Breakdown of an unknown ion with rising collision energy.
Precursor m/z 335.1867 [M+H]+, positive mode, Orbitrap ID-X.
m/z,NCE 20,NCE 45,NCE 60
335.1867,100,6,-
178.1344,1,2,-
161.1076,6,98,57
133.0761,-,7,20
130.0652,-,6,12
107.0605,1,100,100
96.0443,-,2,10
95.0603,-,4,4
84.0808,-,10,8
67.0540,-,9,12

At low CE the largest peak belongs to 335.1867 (C20H23N4O+); by high CE, 107.0605 (C6H7N2+) is largest.
Question: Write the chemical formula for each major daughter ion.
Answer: 161.1076 C10H13N2+; 133.0761 C8H9N2+; 130.0652 C9H8N+; 107.0605 C6H7N2+; 67.0540 C5H7+
Question: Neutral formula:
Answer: C20H22N4O
Question: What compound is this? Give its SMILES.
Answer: N#Cc1ccc(CCC(=O)NCC2CCCN2c2ccccn2)cc1
Question: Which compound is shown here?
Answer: 3-(4-cyanophenyl)-N-((1-(pyridin-2-yl)pyrrolidin-2-yl)methyl)propanamide
